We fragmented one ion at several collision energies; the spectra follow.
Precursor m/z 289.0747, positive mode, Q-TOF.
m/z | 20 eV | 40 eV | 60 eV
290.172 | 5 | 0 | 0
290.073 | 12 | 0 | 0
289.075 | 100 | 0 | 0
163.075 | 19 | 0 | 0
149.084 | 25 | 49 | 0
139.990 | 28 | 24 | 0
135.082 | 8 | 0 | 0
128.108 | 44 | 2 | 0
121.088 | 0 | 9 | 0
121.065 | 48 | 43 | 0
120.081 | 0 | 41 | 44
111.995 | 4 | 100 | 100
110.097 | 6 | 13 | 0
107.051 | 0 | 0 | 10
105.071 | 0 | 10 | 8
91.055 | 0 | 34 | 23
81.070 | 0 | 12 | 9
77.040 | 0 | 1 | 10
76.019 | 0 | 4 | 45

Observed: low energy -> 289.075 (C15H14ClN2O2+) base peak; high energy -> 111.995 (C5H3ClN+) base peak.
1. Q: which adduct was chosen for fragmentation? [M+H-CH3OH]+
2. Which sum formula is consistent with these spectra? C16H17ClN2O3
3. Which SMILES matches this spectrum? c1ncc(Cl)cc1C(=O)N1CCCC1c1ccc(COC)o1
